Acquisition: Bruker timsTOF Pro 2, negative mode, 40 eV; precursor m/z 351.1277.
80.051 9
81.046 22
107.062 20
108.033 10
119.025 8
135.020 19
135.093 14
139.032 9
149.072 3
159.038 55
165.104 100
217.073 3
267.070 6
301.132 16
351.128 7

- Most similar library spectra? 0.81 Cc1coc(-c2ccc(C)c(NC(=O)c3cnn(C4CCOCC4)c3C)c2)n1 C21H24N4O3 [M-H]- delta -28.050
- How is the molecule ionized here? [M-H]-
- Provide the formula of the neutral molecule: C16H18F2N4O3
- Structural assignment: Cc1c(C(=O)Nc2ccc(OC(F)F)nc2)cnn1C1CCOCC1
- Record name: N-[6-(difluoromethoxy)pyridin-3-yl]-5-methyl-1-(oxan-4-yl)-1H-pyrazole-4-carboxamide
